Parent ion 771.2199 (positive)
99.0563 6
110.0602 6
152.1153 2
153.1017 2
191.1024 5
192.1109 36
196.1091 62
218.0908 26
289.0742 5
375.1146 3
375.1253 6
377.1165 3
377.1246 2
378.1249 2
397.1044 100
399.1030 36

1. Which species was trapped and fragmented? [2M+Na]+
2. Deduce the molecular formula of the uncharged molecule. C18H19ClN4O3
3. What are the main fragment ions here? 289.0742 C15H14ClN2O2+, 192.1109 C8H15N3NaO+, 110.0602 C6H8NO+, 99.0563 C4H7N2O+
4. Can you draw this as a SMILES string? O=C(c1cc(-c2cccc(Cl)c2)on1)N1CCCC(N2CCNC2=O)C1
5. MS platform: Bruker timsTOF Pro 2
6. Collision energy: 60 eV
7. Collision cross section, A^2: 270.4
